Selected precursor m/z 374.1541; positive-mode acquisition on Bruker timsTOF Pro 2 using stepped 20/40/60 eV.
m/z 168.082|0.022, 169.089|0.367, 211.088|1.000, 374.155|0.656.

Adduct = [M+H]+
Neutral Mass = 373.1460
Candidate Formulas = C14H26F3N3OS2 (-0.3 ppm), C13H22F3N3O6 (+2.0 ppm), C19H23N3O3S (+2.2 ppm), C16H21F2N3O5 (+5.1 ppm), C16H24ClF4NO2 (+9.8 ppm); 87 CHNOPSFCl formulas within 10 ppm
Formula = C19H23N3O3S
Precursor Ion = C19H24N3O3S+
Smiles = c1cnccc1-c1ccc(CNC(=O)N2CCS(=O)(=O)CC(C)C2)cc1
